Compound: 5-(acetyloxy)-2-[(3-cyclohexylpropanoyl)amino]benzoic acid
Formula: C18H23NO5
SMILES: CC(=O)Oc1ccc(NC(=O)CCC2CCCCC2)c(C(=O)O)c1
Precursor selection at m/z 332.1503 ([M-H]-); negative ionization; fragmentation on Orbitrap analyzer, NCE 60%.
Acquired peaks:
107.037	78
108.045	3
134.024	100
137.096	8
150.055	19
245.141	16
288.160	4
